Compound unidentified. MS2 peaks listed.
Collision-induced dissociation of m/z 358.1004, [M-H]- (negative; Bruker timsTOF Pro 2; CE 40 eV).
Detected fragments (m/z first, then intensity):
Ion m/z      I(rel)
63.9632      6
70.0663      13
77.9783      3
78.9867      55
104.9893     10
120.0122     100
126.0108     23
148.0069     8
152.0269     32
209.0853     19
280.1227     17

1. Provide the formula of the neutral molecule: C15H22ClN3O3S
2. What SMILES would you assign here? CC(NS(C)(=O)=O)C(=O)N1CCCN(c2ccccc2Cl)CC1
